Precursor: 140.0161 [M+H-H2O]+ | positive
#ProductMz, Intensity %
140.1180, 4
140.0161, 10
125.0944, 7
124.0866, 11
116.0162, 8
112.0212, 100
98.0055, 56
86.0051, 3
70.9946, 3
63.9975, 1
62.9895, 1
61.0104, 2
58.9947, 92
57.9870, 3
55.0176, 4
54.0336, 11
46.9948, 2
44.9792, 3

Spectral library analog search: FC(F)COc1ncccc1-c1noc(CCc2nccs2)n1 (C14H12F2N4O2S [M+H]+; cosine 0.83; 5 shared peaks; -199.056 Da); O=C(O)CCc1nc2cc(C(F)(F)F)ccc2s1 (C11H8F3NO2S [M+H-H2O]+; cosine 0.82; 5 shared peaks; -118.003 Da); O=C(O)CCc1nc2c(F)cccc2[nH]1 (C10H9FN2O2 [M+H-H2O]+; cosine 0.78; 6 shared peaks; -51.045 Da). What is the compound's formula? C6H7NO2S. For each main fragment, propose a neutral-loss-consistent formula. 112.0212 C5H6NS+; 98.0055 C4H4NS+; 55.0176 C3H3O+. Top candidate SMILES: O=C(O)CCc1nccs1. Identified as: 3-(2-Thiazolyl)propionic acid. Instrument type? Orbitrap ID-X. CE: NCE 45.
